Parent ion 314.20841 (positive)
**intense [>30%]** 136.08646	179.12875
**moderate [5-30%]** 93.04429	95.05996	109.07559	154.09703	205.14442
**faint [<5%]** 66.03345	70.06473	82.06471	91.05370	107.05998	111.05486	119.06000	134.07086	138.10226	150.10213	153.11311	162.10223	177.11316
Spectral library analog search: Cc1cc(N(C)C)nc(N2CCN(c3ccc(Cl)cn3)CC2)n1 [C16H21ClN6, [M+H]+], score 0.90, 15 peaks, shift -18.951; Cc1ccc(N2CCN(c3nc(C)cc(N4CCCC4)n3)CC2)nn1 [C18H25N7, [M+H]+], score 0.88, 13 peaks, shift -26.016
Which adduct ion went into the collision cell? [M+H]+
Anyone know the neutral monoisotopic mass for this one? 313.2015
Which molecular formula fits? C16H23N7
What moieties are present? piperazine, pyrimidine
Proposed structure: Cc1cc(N(C)C)nc(N2CCN(c3nccnc3C)CC2)n1
Exam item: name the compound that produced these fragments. N,N,6-trimethyl-2-[4-(3-methylpyrazin-2-yl)piperazin-1-yl]pyrimidin-4-amine
MS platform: Orbitrap ID-X
Which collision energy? NCE 60
